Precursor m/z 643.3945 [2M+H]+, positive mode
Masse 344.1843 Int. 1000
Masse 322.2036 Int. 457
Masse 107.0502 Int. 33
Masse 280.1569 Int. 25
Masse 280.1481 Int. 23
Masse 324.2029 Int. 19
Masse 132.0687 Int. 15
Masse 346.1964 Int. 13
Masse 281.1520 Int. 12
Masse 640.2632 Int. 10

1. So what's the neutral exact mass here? 321.1940
2. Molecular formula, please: C18H27NO4
3. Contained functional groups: amide; benzene ring
4. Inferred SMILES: CC(CCc1ccc(OC(C)C)cc1)NC(=O)C1COCCO1
5. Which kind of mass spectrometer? Bruker timsTOF Pro 2
6. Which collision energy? 20/40/60 eV combined
7. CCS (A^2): 245.9
